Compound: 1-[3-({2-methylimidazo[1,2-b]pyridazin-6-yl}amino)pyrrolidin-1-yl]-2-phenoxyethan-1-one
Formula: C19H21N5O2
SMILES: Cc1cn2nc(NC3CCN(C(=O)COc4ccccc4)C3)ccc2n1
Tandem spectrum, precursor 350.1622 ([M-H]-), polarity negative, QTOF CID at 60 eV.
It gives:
mz,intensity,formula
93.0350,100,C6H5O-
132.0559,60,C7H6N3-
147.0675,32,C7H7N4-
131.0485,23,
106.0664,13,C7H8N-
105.0461,11,C6H5N2-
173.0820,10,C9H9N4-
214.1100,5,C11H12N5-
92.0507,5,C6H6N-
199.0989,4,C11H11N4-
216.1250,3,C11H14N5-
120.0570,3,C6H6N3-
CCS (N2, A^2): 191.9
